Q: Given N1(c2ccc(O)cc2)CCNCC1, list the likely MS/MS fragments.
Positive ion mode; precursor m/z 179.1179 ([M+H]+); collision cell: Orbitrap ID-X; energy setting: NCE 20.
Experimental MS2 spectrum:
134.0601 (29, C8H8NO+), 136.0758 (145, C8H10NO+), 162.0915 (41, C10H12NO+), 179.1180 (999, C10H15N2O+)
